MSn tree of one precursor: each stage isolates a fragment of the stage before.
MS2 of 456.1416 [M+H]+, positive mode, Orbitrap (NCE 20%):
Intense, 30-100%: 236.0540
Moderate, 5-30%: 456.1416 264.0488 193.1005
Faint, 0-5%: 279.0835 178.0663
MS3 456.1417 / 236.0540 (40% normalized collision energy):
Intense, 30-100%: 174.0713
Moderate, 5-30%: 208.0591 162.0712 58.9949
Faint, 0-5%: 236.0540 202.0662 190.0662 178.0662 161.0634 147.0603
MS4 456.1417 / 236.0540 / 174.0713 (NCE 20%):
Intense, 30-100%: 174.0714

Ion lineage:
C20H27FN3O4S2+, minus C8H16N2O3S gives C12H11FNOS+, minus CH2OS gives C11H9FN+
{"formula": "C20H26FN3O4S2", "smiles": "O=C(C1CSC2(c3ccc(F)cc3)CCC(=O)N12)N1CCCCC1CNS(C)(=O)=O"}
